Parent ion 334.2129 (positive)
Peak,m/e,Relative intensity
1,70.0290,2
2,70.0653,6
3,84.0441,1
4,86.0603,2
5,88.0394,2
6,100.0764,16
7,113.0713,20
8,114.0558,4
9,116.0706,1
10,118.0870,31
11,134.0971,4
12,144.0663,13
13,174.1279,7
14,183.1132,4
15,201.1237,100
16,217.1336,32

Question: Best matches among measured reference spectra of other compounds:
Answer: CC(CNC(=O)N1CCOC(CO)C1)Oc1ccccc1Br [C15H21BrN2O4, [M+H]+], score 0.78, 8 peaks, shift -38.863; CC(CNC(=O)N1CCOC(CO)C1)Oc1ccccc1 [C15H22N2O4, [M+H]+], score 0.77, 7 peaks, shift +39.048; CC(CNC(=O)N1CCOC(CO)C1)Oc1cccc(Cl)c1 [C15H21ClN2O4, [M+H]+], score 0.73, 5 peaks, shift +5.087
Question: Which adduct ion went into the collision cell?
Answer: [M+H]+
Question: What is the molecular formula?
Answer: C18H27N3O3
Question: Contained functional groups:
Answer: alcohol, tertiary amine, urea, benzene ring, morpholine
Question: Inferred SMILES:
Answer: C(O)C1COCCN1C(=O)NCC(C)N1CCc2ccccc2C1
Question: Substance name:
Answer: (3R)-3-(hydroxymethyl)-N-[2-(1,2,3,4-tetrahydroisoquinolin-2-yl)propyl]morpholine-4-carboxamide
Question: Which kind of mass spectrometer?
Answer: Bruker timsTOF Pro 2
Question: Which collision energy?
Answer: 40 eV
Question: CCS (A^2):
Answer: 181.0
